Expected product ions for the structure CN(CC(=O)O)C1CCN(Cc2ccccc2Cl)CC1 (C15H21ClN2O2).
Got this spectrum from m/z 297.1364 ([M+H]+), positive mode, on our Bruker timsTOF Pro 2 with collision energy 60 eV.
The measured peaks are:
productMz:89.0392 | I:11.2; productMz:99.0001 | I:6.1; productMz:125.0159 | I:100.0
Collision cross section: 161.4
